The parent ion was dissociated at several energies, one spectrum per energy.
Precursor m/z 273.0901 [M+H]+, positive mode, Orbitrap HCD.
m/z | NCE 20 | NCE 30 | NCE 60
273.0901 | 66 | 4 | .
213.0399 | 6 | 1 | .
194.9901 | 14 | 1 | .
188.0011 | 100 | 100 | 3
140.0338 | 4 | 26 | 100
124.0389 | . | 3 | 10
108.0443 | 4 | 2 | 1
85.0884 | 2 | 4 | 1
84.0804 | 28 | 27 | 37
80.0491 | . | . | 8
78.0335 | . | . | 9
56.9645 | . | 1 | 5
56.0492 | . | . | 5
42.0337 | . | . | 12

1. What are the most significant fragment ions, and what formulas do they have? 188.0011 C6H6NO4S+, 84.0804 C5H10N+, 42.0337 C2H4N+
2. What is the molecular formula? C11H16N2O4S
3. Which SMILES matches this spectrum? C1CCN(S(=O)(=O)c2cc(C(=O)O)n(C)c2)CC1
